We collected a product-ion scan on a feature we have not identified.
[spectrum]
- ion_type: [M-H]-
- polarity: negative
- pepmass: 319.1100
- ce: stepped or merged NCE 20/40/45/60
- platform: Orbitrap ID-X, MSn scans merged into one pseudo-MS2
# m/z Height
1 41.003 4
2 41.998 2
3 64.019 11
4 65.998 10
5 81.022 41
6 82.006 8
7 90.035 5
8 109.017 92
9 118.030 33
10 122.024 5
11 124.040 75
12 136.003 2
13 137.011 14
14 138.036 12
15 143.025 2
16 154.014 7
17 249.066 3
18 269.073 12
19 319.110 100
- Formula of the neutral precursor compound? C16H17FN2O4
- Canonical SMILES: COc1ccc(C(C)NC(=O)c2c[nH]c(=O)cc2OC)cc1F
